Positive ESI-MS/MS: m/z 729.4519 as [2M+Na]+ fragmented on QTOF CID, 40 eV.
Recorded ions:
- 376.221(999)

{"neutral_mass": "353.2315", "formula": "C18H31N3O4", "rdbe": "5"}
